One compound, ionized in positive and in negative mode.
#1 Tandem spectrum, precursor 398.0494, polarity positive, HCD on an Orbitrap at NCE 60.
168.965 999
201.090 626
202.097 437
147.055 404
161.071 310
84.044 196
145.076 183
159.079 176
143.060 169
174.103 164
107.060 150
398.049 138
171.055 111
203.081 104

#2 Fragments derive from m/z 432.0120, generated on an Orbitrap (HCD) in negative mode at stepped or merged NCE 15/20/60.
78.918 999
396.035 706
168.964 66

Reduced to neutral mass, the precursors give 397.0421 from 398.0494 as [M+H]+; 397.0426 from 432.0120 as [M+Cl]-.
Question: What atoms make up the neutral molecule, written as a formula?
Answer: C19H16BrN3O2
Question: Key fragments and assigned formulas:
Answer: from the [M+H]+ precursor, 202.097 C11H12N3O+, 201.090 C11H11N3O+, 168.965 C7H6Br+, 159.079 C9H9N3+, 145.076 C9H9N2+
Question: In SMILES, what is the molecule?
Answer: Cn1nc(-c2ccc(NC(=O)Cc3ccc(Br)cc3)cc2)ccc1=O
